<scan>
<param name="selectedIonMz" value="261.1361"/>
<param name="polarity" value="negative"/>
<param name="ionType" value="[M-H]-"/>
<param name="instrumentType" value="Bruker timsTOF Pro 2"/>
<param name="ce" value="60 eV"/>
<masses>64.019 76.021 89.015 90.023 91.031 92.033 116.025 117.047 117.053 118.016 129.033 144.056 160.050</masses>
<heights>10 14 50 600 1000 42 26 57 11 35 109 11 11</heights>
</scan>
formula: C13H18N4O2
name: 2-[(4-cyano-1H-pyrrol-2-yl)formamido]-N,N-diethylpropanamide
smiles: CCN(CC)C(=O)C(C)NC(=O)c1cc(C#N)c[nH]1
